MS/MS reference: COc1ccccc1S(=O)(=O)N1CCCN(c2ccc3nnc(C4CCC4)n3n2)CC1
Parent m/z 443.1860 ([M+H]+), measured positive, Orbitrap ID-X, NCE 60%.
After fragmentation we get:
big peaks [over 30%]: [147.0665, 216.1245, 243.1355, 415.1544]
mid-size peaks [5 to 30%]: [69.0572, 83.0728, 98.0837, 161.0821, 175.0980, 176.0931, 188.0931, 189.1006, 202.1088, 217.1324, 244.1558, 271.1669]
